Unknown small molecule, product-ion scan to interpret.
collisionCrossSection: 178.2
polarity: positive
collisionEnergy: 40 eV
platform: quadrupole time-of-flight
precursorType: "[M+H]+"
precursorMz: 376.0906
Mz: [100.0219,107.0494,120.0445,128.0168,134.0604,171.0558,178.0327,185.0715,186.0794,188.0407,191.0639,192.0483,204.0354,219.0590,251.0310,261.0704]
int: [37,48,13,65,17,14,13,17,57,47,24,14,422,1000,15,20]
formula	C16H17N5O2S2
name	N-(2-methoxyphenyl)-N-(4-{[(4-methyl-4H-1,2,4-triazol-3-yl)sulfanyl]methyl}-1,3-thiazol-2-yl)acetamide
smiles	COc1ccccc1N(C(C)=O)c1nc(CSc2nncn2C)cs1
